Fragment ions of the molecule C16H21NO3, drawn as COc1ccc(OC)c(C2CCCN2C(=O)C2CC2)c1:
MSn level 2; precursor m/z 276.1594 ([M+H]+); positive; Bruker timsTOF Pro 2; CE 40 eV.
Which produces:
major (> 30 %): m/z 69.033 [C4H5O+], 70.065 [C4H8N+], 121.066 [C8H9O+], 160.088 [C11H12O+], 161.060 [C10H9O2+], 176.084 [C11H12O2+], 191.108 [C12H15O2+]
moderate (5–30 %): m/z 91.054 [C7H7+], 135.080 [C9H11O+], 137.060 [C8H9O2+], 149.061 [C9H9O2+], 159.082 [C11H11O+]
Collision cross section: 162.1
